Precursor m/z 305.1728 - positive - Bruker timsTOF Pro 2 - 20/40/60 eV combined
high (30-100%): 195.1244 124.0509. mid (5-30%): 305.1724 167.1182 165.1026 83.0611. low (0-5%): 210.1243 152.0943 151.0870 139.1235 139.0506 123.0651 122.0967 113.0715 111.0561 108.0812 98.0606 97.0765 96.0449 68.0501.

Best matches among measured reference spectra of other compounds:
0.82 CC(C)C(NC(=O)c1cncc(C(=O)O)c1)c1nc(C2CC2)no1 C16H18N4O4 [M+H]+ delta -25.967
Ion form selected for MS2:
[M+H]+
Which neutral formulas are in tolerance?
C14H20N6O2 (+2.5 ppm), C16H29ClOS (+9.1 ppm), C15H29O2PS (+9.7 ppm); 23 CHNOPSFCl formulas within 10 ppm
Which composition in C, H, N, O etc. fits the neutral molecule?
C14H20N6O2
What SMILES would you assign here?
O=C(NC(c1nc(C2CC2)no1)C(C)C)c1nnn(C)c1C
